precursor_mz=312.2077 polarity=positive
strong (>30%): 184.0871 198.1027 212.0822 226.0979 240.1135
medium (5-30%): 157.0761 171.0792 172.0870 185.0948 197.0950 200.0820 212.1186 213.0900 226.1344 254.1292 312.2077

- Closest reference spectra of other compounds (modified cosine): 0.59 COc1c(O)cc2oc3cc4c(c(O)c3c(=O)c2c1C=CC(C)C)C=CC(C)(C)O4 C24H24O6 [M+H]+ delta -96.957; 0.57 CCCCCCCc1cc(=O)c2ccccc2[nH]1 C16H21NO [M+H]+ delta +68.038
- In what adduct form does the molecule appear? [M+H]+
- Which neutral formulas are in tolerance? C19H25N3O (+2.1 ppm), C9H23F2N9O (+3.4 ppm), C18H30ClNO (-3.8 ppm), C11H29N5O3S (+4.2 ppm); 8 CHNOPSFCl formulas within 5 ppm
- What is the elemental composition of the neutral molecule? C19H25N3O
- Main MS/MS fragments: 240.1135 C14H14N3O+, 226.0979 C13H12N3O+, 212.0822 C12H10N3O+
- So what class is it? 3-pyridinecarbonitriles
- Suggested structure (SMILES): CCCCCc1nc(N)c(C#N)c(-c2ccco2)c1CCCC
- Instrument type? Orbitrap ID-X
- Energy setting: NCE 60%
